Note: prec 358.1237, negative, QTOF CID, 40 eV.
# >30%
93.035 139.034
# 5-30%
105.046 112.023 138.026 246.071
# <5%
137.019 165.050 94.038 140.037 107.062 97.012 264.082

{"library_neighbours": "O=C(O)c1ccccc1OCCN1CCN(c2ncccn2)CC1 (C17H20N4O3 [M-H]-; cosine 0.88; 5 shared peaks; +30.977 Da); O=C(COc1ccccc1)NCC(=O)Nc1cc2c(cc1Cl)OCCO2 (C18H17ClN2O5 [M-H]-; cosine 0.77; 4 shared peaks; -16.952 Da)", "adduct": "[M-H]-", "formula": "C18H21N3O3S", "fragments": "139.034 C6H7N2S-, 112.023 C5H6NS-, 93.035 C6H5O-", "smiles": "C1Cc2nc(NC(=O)CN3CC(O)C(Oc4ccccc4)C3)sc2C1"}
